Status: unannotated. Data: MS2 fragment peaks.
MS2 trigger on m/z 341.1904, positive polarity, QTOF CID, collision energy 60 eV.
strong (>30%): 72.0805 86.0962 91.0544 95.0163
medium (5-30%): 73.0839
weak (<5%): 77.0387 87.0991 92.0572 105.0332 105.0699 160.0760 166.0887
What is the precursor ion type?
[M+H]+
What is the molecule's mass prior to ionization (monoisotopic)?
340.1821
Formula, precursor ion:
C17H29N2O3S+
Annotated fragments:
105.0699 C8H9+, 95.0163 C2H7O2S+, 86.0962 C5H12N+, 72.0805 C4H10N+
Which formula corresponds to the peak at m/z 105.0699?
C8H9+
Precursor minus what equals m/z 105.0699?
C9H20N2O3S
Which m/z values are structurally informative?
77.0387 = phenyl
Based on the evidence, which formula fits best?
C17H28N2O3S
Sum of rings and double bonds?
5
functional_groups:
urea; benzene ring
Structure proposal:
S(C)(=O)(=O)CC(C)N(CC)C(=O)NCC(C)(C)c1ccccc1
Which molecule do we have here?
3-ethyl-3-(1-methanesulfonylpropan-2-yl)-1-(2-methyl-2-phenylpropyl)urea
